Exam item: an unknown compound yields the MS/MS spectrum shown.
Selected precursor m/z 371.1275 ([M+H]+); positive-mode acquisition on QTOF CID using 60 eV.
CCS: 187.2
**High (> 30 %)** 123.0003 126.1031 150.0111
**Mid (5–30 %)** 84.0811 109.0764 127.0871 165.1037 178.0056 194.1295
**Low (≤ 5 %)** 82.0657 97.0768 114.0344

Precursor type [M+H]+; M(neutral) = 371.1275 - 1.0073 = 370.1202 Da.
formula_candidates=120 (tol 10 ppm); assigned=C19H19ClN4O2; error=+1.5 ppm; rdbe=12
Explaining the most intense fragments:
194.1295 C10H16N3O+, loss of C9H4ClNO
178.0056 C9H5ClNO+, loss of C10H15N3O
150.0111 C8H5ClN+, loss of C11H15N3O2
126.1031 C6H12N3+, loss of C13H8ClNO2
109.0764 C6H9N2+, loss of C13H11ClN2O2
97.0768 C5H9N2+, loss of C14H11ClN2O2
84.0811 C5H10N+, loss of C14H10ClN3O2; tetrahydropyridinium (piperidine type)
Cleaved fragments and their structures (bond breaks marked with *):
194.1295 *N1CCCC(c2noc(C3CC3)n2)C1
178.0056 *C(=O)c1[nH]c2ccccc2c1Cl
150.0111 *c1[nH]c2ccccc2c1Cl
84.0811 *C1CCCN(*)C1
Assigned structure O=C(c1[nH]c2ccccc2c1Cl)N1CCCC(c2noc(C3CC3)n2)C1; molecular formula C19H19ClN4O2.
Be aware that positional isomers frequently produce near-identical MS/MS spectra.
